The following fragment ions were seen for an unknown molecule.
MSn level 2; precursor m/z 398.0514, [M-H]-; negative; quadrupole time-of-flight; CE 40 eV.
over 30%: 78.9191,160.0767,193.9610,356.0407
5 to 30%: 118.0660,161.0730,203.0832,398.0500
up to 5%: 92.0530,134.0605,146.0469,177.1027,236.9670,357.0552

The [M-H]- assignment implies a neutral mass of 398.0514 + 1.0073 = 399.0587 Da.
Allowing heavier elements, C19H18BrN3O2 fits at +1.1 ppm (RDBE 12).
With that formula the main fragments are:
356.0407 C17H15BrN3O-, loss of ketene (C2H2O)
203.0832 C11H11N2O2-, loss of C8H6BrN
193.9610 C8H5BrN-, loss of C11H12N2O2
161.0730 C9H9N2O-, loss of C10H8BrNO
160.0767 C10H10NO-, loss of C9H7BrN2O
134.0605 C8H8NO-, loss of C11H9BrN2O
118.0660 C8H8N-, loss of C11H9BrN2O2
78.9191 Br-, loss of C19H17N3O2; bromide
Here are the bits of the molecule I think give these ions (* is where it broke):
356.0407 *Nc1cccc(C(C)NC(=O)c2cc3cc(Br)ccc3[nH]2)c1
203.0832 *C(=O)NC(C)c1cccc(NC(C)=O)c1
193.9610 *c1cc2cc(Br)ccc2[nH]1
160.0767 *C(C)c1cccc(NC(C)=O)c1
What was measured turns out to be C(C)(=O)Nc1cccc(C(C)NC(=O)c2cc3cc(Br)ccc3[nH]2)c1, i.e. C19H18BrN3O2.
